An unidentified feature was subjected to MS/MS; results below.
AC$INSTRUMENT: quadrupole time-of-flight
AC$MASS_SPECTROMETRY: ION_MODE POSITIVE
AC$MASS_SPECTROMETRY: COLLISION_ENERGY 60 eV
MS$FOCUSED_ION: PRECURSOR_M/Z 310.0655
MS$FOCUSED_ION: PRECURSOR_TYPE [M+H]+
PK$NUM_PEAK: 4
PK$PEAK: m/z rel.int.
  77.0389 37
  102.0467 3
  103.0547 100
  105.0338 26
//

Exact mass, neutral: 309.0572. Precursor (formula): C16H12N3O2S+. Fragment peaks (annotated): 77.0389 C6H5+. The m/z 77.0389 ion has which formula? C6H5+. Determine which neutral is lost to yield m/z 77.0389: C10H7N3O2S. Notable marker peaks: 77.0389 = phenyl. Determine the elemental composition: C16H11N3O2S. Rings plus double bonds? 13. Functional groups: benzene ring; thiophene; pyrimidine. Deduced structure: O=c1c2sccc2ncn1Cc1ncc(-c2ccccc2)o1. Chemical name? 3-[(5-phenyl-1,3-oxazol-2-yl)methyl]-3H,4H-thieno[3,2-d]pyrimidin-4-one.
